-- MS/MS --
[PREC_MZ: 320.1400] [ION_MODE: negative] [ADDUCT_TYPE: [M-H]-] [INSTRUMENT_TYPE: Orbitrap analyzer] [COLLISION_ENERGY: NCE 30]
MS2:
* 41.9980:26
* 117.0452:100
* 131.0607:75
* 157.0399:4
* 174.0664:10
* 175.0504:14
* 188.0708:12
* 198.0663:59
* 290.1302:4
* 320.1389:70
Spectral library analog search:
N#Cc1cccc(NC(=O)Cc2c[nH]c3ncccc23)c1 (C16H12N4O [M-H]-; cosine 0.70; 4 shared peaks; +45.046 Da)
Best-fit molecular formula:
C19H19N3O2
Fragment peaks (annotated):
198.0663 C11H8N3O-; 131.0607 C8H7N2-; 117.0452 C7H5N2-
Deduced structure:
O=C(Cn1cnc2ccccc21)NCC1Cc2ccccc2CO1
